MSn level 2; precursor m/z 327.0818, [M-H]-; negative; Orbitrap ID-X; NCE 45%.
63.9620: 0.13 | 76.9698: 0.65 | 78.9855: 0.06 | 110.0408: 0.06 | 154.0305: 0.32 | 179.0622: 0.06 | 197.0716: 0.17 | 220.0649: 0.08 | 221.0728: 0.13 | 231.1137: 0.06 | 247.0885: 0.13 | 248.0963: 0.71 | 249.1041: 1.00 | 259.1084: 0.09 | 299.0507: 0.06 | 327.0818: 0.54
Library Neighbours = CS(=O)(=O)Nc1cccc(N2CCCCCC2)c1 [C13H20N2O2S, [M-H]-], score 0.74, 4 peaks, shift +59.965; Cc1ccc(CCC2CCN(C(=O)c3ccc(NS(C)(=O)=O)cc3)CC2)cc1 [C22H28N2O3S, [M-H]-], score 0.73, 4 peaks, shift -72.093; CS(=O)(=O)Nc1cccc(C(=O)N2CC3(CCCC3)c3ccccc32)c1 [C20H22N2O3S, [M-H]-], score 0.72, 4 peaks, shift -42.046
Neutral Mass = 328.0893
Formula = C14H17FN2O4S
Precursor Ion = C14H16FN2O4S-
Rdbe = 7
Smiles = CS(=O)(=O)Nc1cc(C(=O)N2CCOCC23CC3)ccc1F
